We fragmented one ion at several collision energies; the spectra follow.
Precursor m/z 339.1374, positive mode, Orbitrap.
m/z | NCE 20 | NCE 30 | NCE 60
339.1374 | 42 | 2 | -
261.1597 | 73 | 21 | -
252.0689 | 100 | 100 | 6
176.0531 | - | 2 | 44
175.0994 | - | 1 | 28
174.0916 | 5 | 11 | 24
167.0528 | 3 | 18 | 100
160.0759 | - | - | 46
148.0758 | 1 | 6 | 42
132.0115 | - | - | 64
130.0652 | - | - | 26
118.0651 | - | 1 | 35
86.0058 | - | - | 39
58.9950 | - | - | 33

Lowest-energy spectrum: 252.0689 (C12H14NO3S+) on top. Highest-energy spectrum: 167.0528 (C9H11OS+) on top.
1. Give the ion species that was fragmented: [M+H]+
2. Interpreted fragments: 261.1597 C15H21N2O2+; 252.0689 C12H14NO3S+; 176.0531 C10H10NS+; 175.0994 C11H13NO+; 174.0916 C11H12NO+; 167.0528 C9H11OS+; 160.0759 C10H10NO+; 148.0758 C9H10NO+
3. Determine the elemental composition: C16H22N2O4S
4. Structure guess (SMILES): COc1ccc(C2NC(C(=O)O)CS2)cc1CN1CCOCC1
